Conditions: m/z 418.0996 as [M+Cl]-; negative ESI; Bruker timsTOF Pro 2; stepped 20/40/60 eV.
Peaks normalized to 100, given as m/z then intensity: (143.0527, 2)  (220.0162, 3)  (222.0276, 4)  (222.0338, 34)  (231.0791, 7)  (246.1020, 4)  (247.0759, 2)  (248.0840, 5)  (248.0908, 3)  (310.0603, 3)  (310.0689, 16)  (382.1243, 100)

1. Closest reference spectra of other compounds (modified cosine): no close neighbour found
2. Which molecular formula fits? C20H21N3O3S
3. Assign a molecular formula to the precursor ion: C20H21ClN3O3S-
4. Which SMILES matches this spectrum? CS(=O)(=O)c1ccc2ncnc(NCc3ccccc3OC3CCC3)c2c1
